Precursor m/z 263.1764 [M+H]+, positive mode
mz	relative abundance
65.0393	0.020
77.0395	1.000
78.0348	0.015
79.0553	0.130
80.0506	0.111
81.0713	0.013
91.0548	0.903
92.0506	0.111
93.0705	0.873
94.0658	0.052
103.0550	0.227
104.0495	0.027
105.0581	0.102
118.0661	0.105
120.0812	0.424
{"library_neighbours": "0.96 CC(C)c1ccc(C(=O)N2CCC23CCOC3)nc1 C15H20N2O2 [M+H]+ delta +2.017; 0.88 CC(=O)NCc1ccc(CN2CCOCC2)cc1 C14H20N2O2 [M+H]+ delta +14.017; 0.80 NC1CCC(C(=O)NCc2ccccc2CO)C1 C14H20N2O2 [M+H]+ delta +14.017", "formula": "C15H22N2O2", "fragments": "120.0812 C8H10N+, 103.0550 C8H7+, 91.0548 C7H7+, 79.0553 C6H7+, 77.0395 C6H5+", "groups": "amide; alcohol; pyridine; pyrrolidine", "smiles": "CC(C)c1cccc(C(=O)N2CCC(O)C2(C)C)n1", "instrument": "Bruker timsTOF Pro 2", "collision_energy": "60 eV"}
